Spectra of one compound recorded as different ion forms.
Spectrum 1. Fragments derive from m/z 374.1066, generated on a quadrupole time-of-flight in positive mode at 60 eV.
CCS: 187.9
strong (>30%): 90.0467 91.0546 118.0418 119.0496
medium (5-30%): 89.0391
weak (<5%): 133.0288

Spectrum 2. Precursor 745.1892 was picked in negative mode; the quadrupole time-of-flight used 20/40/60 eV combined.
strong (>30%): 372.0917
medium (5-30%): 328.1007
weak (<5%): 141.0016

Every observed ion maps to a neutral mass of 373.0993 from 374.1066 as [M+H]+; 373.0982 from 745.1892 as [2M-H]-.
FORMULA	C19H19NO5S
FRAGMENTS	from the [2M-H]- precursor, 372.0917 C19H18NO5S-; 328.1007 C18H18NO3S-
SMILES	O=C(c1cccc(CS(=O)(=O)c2ccccc2)c1)N1CCC(C(=O)O)C1
